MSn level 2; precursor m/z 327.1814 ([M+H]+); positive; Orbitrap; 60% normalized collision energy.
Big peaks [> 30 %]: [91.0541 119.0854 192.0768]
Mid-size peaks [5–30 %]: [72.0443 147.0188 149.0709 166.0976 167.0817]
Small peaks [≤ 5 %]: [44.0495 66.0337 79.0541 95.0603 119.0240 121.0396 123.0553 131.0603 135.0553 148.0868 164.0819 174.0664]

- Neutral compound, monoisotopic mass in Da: 326.1743
- Which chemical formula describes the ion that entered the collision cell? C18H23N4O2+
- MS2 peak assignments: 192.0768 C9H10N3O2+; 166.0976 C8H12N3O+; 119.0854 C9H11+
- Deduce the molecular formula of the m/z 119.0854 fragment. C9H11+
- Product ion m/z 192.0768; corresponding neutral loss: C9H13N
- Elemental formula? C18H22N4O2
- RDBE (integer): 10
- Which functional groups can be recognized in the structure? amide, urea, benzene ring, pyridine
- Propose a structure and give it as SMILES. CN(C)C(=O)c1ccnc(NC(=O)NC(C)(C)c2ccccc2)c1
